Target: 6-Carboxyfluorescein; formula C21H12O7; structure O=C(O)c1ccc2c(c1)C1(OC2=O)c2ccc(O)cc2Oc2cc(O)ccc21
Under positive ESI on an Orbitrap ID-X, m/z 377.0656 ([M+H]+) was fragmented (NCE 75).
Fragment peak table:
mz 287.0707 intens 1.00, mz 231.0807 intens 0.59, mz 202.0779 intens 0.57, mz 331.0602 intens 0.44, mz 258.0678 intens 0.40
mz 259.0756 intens 0.40, mz 333.0761 intens 0.40, mz 203.0857 intens 0.30, mz 215.0859 intens 0.30, mz 289.0865 intens 0.28
mz 271.0758 intens 0.23, mz 286.0630 intens 0.20
